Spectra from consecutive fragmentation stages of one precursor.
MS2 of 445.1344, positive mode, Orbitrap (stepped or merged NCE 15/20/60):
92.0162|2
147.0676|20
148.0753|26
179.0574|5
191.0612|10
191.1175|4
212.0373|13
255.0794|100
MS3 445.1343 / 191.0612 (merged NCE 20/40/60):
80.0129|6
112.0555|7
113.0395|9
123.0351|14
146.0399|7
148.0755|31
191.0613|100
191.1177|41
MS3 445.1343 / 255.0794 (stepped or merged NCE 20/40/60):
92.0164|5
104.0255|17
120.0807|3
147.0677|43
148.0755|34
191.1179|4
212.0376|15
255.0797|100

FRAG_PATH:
C21H22FN4O4S+, minus C10H7FN2O gives C11H15N2O3S+
State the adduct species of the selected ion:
[M+H]+
Top-ranked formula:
C21H21FN4O4S
Proposed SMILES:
CN(C)S(=O)(=O)c1ccc(C(=O)NCCOc2ccc(-c3ccc(F)cc3)nn2)cc1
